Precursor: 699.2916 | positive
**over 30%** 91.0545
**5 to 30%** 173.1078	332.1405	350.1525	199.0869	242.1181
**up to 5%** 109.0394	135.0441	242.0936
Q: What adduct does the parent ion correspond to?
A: [2M+H]+
Q: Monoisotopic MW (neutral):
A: 349.1426
Q: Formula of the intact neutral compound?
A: C20H19N3O3
Q: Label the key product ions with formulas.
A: 332.1405 C20H18N3O2+, 199.0869 C12H11N2O+, 173.1078 C11H13N2+, 135.0441 C8H7O2+, 109.0394 C5H5N2O+, 91.0545 C7H7+
Q: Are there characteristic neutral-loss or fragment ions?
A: 91.0545 = benzyl/tropylium
Q: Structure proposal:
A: Cc1c(C(=O)NCc2cccc(C(=O)O)c2)cnn1Cc1ccccc1
Q: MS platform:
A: Bruker timsTOF Pro 2
Q: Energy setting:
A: 60 eV
Q: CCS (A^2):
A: 259.3
